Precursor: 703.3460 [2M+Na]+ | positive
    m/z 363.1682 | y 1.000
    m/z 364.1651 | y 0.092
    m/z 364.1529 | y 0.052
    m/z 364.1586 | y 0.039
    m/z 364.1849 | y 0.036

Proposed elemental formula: C20H24N2O3. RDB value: 10. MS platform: Bruker timsTOF Pro 2. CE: 20 eV. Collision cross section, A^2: 262.6.
